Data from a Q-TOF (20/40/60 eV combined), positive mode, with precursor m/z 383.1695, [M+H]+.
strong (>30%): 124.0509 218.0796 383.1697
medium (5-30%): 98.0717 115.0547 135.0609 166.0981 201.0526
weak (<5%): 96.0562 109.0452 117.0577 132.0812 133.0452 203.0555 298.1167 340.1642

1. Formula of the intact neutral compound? C18H21F3N4O2
2. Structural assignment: Cc1cc(NC(=O)NC2(c3cccc(OC(F)(F)F)c3)CC2)nn1C(C)C
